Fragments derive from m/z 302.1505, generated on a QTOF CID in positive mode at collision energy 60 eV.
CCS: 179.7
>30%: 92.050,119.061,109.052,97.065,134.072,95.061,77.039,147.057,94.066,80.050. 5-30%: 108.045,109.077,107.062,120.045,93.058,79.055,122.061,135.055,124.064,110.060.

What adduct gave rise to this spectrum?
[M+H]+
Identify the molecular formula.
C16H19N3O3
Tentative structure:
Cc1nc(COc2ccc(NC(=O)C3CC3(C)C)cc2)no1
